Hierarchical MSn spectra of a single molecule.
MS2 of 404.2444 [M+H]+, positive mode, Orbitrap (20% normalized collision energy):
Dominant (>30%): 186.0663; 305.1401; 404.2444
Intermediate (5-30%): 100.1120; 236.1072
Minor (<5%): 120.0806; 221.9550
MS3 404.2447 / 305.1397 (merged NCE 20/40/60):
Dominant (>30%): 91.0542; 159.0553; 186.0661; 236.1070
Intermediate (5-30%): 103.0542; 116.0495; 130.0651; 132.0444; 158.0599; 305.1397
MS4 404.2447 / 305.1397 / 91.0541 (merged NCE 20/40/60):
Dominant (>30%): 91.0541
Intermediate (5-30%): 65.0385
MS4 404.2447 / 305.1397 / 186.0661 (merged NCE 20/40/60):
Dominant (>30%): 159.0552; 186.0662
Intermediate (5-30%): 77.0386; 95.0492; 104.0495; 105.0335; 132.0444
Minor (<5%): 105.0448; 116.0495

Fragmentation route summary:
C24H30N5O+, minus C6H13N gives C18H17N4O+, minus C11H10N4O gives C7H7+
C24H30N5O+, minus C6H13N gives C18H17N4O+, minus C8H9N gives C10H8N3O+
1. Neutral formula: C24H29N5O
2. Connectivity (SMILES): CC1CCN(C(CNC(=O)c2ccccc2Cn2cncn2)c2ccccc2)CC1
